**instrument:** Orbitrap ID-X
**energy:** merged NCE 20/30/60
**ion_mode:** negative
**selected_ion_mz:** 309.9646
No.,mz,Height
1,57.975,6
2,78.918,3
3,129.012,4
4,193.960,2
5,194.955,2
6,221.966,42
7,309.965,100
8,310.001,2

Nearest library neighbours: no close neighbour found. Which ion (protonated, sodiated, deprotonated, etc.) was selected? [M-H]-. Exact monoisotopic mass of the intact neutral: 310.9728. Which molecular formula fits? C11H10BrN3OS. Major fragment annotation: 221.966 C8H5BrN3-; 78.918 Br-; 57.975 CNS-. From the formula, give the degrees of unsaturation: 8. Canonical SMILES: CC1SC(NN=Cc2cccc(Br)c2)=NC1=O.
